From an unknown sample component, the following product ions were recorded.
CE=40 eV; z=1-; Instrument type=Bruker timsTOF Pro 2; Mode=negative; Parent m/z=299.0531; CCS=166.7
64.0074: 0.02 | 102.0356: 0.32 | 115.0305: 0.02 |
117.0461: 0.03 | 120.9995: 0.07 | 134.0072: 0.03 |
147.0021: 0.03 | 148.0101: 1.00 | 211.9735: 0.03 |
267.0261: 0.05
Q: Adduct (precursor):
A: [M-H]-
Q: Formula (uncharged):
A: C12H16N2O3S2
Q: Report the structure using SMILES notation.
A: CCC(CS(=O)(=O)Nc1nsc2ccccc12)OC
